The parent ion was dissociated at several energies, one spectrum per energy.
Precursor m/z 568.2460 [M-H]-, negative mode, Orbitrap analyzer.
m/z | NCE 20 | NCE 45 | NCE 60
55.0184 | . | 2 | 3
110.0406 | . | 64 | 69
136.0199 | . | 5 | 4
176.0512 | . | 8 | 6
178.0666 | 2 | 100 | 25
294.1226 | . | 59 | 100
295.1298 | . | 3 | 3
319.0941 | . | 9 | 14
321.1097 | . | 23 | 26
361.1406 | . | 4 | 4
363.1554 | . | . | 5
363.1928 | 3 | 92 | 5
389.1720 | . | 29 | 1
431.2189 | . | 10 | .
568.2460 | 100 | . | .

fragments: 431.2189 C24H27N6O2-; 363.1928 C20H23N6O-; 321.1097 C16H13N6O2-; 319.0941 C16H11N6O2-; 110.0406 C6H5FN-
formula: C31H32FN7O3
smiles: CN(C)C(=O)c1cc2cnc(Nc3ccc(NC(=O)C4(C(=O)Nc5ccc(F)cc5)CC4)cc3)nc2n1C1CCCC1
name: CDK9-IN-8
